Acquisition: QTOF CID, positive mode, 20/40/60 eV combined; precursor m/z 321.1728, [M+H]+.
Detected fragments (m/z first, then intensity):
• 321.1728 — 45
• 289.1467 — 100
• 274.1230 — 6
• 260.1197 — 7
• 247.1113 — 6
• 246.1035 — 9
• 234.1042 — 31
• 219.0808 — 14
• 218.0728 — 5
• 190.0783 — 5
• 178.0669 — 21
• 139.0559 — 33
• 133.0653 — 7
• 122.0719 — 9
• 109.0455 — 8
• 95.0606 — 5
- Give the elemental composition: C16H21FN4O2
- Groups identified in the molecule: methoxy, secondary amine, benzene ring, aryl fluoride
- Structure, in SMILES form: COCc1nc2n(n1)CC(NCc1cccc(OC)c1F)CC2
- Name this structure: N-[(2-fluoro-3-methoxyphenyl)methyl]-2-(methoxymethyl)-5H,6H,7H,8H-[1,2,4]triazolo[1,5-a]pyridin-6-amine
